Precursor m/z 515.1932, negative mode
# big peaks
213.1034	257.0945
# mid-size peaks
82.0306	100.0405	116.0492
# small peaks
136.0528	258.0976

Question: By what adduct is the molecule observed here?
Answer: [2M-H]-
Question: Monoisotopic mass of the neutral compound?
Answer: 258.1004
Question: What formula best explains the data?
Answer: C14H14N2O3
Question: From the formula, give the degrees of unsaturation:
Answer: 9
Question: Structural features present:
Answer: carboxylic acid; amide; benzene ring; indole
Question: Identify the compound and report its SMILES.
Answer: c1cccc2c1ccn2CC(=O)N1CC(C(=O)O)C1
Question: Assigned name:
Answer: 1-[2-(1H-indol-1-yl)acetyl]azetidine-3-carboxylic acid
Question: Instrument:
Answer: Bruker timsTOF Pro 2
Question: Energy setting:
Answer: 20/40/60 eV combined
Question: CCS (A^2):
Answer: 223.0
